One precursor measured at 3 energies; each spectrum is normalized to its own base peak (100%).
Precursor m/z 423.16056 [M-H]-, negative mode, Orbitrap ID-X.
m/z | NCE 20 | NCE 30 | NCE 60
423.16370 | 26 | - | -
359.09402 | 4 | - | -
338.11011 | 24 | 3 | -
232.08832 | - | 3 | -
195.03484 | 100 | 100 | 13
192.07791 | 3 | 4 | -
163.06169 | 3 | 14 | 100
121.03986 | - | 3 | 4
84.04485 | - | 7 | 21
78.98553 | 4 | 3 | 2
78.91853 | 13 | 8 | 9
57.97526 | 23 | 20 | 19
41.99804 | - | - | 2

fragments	195.03484 C7H7N4OS-, 84.04485 C4H6NO-
formula	C21H24N6O2S
smiles	O=C(NCCc1c[nH]c2ccccc12)C1CCCN1c1nnc(N2CCCC2=O)s1
